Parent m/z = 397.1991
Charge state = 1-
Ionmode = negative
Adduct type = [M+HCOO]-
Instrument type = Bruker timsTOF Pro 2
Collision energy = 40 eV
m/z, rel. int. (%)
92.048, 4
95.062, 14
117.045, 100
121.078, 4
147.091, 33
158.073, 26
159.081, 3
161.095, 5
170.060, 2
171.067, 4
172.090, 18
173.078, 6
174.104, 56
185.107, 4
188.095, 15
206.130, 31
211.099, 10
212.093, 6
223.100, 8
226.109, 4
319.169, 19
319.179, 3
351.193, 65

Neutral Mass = 352.2012
Candidate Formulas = C19H24N6O (-0.7 ppm), C16H25FN6O2 (-4.0 ppm), C14H30FN4O3P (-8.7 ppm); 35 CHNOPSFCl formulas within 10 ppm
Formula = C19H24N6O
Precursor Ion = C20H25N6O3-
Smiles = COC1CC(c2nc(C)c(C)[nH]2)N(Cc2ncnn2-c2ccccc2)C1
Name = 5-{[(2S,4R)-2-(4,5-dimethyl-1H-imidazol-2-yl)-4-methoxypyrrolidin-1-yl]methyl}-1-phenyl-1H-1,2,4-triazole
